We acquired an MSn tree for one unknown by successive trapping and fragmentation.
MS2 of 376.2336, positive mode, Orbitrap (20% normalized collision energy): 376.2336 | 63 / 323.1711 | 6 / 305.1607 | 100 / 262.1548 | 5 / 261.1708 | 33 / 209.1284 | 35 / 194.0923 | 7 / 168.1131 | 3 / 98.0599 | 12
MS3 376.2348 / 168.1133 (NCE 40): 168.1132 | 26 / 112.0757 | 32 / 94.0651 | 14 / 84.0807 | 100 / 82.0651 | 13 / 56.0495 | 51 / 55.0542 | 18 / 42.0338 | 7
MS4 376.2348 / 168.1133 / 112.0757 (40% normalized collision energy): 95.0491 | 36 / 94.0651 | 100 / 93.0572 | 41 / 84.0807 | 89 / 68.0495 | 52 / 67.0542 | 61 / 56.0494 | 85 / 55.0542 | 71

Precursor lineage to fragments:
C19H30N5O3+, minus C11H16N2O2 gives C8H14N3O+, minus C2H4N2 gives C6H10NO+
- What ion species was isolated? [M+H]+
- Neutral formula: C19H29N5O3
- Compound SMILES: C1CC(c2nc(C)no2)CCN1C(=O)C1CCN(C(=O)N2CCCC2)CC1
